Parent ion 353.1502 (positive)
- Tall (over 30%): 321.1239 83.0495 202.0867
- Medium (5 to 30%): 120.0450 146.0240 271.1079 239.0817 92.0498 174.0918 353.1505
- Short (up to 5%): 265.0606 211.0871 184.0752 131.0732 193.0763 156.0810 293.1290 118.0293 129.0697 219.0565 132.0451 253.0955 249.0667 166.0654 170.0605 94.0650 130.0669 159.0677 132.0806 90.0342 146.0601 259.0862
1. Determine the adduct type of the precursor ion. [M+H]+
2. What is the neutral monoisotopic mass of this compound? 352.1423
3. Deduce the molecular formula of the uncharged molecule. C20H20N2O4
4. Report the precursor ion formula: C20H21N2O4+
5. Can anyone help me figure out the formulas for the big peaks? 321.1239 C19H17N2O3+, 202.0867 C12H12NO2+, 83.0495 C5H7O+
6. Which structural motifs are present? ester, amide, methoxy, benzene ring
7. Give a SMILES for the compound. COC(=O)c1cccc(NC(=O)c2cccc(NC(=O)C3CC3C)c2)c1
8. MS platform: Bruker timsTOF Pro 2
9. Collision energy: 20/40/60 eV combined
10. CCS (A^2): 194.4
